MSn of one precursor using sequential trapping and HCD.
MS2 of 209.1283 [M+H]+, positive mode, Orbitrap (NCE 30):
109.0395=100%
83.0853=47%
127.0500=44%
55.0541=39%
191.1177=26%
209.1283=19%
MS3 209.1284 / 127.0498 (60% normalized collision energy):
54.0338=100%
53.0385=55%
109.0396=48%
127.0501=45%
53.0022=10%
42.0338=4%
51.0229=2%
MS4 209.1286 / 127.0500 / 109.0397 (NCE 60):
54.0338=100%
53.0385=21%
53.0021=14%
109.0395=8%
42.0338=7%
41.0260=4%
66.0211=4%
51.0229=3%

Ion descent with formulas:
C11H17N2O2+, minus C6H10 gives C5H7N2O2+, minus H2O gives C5H5N2O+
{"formula": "C11H16N2O2", "smiles": "Cc1cc(C(=O)O)nn1C1CCCCC1"}
